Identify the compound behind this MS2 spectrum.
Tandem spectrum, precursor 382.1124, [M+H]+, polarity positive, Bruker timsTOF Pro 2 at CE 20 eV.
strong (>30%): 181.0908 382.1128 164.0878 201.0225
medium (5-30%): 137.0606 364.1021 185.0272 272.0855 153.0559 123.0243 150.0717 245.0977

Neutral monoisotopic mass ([M+H]+): 382.1124 - 1.0073 = 381.1051 Da
Accurate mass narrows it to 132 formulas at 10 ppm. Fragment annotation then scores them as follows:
C16H14F3N5O3 +0.7 ppm, 100%
C18H20FNO5S +1.3 ppm, 100%
C13H15F4N5O4 -2.3 ppm, 100%
Same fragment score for C18H20FNO5S and C16H14F3N5O3; reported formula C18H20FNO5S (error +1.3 ppm, RDBE 9).
Peak-by-peak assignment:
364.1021 C18H19FNO4S+, loss of water (H2O)
185.0272 C8H9O3S+, loss of C10H12FNO2
164.0878 C10H11FN+, loss of C8H10O5S
150.0717 C9H9FN+, loss of C9H12O5S
123.0243 C7H4FO+, loss of C11H17NO4S
The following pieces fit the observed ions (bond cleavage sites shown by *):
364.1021 *CCN(CC(*)c1ccc(F)cc1)S(=O)(=O)c1ccc(OC)c(OC)c1
123.0243 *OC(*)c1ccc(F)cc1
The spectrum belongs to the C18H20FNO5S compound COc1ccc(S(=O)(=O)N2CCOC(c3ccc(F)cc3)C2)cc1OC.
